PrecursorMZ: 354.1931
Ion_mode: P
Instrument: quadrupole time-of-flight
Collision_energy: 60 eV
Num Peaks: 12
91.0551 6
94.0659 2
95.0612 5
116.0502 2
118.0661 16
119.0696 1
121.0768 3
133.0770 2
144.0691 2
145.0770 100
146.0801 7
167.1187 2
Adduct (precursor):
[M+H]+
Molecular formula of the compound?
C19H23N5O2
Name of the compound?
(2R,3R)-N-[(5-methyl-1H-1,3-benzodiazol-2-yl)methyl]-2-(1-methyl-1H-pyrazol-5-yl)oxane-3-carboxamide
Connectivity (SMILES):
c1c(C)ccc2[nH]c(CNC(=O)C3CCCOC3c3ccnn3C)nc12
